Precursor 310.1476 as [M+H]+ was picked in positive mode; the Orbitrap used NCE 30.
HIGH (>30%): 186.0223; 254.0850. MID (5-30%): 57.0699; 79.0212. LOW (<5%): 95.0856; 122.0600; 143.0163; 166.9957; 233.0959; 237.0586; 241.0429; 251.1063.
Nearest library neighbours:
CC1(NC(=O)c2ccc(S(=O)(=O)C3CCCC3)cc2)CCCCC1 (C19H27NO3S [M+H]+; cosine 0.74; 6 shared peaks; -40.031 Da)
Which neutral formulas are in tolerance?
C16H23NO3S (+1.5 ppm), C14H25F2NS2 (+2.2 ppm), C10H24N5O2PS (+4.8 ppm); 14 CHNOPSFCl formulas within 5 ppm
Assigned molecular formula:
C16H23NO3S
Telltale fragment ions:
57.0699 = butyl cation
SMILES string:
CC(C)(C)NC(=O)c1ccc(S(=O)(=O)C2CCCC2)cc1
